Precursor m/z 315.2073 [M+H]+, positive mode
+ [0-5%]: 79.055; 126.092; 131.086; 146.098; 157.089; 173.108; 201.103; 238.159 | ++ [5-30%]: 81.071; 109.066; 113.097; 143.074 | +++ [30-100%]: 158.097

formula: C19H26N2O2
fragments: 158.097 C11H12N+; 143.074 C10H9N+; 81.071 C6H9+
name: 1-methoxy-N-[2-(7-methyl-1H-indol-3-yl)ethyl]cyclohexane-1-carboxamide
smiles: COC1(C(=O)NCCc2c[nH]c3c(C)cccc23)CCCCC1
instrument: Bruker timsTOF Pro 2
collision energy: 40 eV
ccs: 171.9
